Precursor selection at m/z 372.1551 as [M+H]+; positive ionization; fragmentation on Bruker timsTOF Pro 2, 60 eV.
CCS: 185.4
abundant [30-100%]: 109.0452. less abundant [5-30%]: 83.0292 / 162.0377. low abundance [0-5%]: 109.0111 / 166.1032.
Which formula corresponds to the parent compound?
C20H22FN3OS
Equivalents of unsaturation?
11
Translate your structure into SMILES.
CCN(CC(=O)NCCc1nc2ccccc2s1)Cc1cccc(F)c1
